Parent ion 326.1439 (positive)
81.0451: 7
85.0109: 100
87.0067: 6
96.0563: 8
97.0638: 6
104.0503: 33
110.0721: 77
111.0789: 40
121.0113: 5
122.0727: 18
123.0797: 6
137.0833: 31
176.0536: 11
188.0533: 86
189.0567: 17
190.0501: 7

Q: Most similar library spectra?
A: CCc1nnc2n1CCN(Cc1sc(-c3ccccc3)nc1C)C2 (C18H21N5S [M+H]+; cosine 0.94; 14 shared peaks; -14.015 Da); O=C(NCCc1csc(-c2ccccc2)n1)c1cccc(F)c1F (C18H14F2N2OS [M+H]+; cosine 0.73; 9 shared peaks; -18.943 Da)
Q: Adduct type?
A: [M+H]+
Q: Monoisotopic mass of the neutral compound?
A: 325.1361
Q: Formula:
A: C17H19N5S
Q: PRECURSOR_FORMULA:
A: C17H20N5S+
Q: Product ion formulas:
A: 188.0533 C11H10NS+, 111.0789 C5H9N3+, 110.0721 C5H8N3+
Q: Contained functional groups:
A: tertiary amine; benzene ring; thiazole
Q: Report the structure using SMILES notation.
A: Cc1nc(-c2ccccc2)sc1CN1CCn2c(C)nnc2C1
Q: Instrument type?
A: Bruker timsTOF Pro 2
Q: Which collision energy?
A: 60 eV
Q: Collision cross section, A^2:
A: 181.7
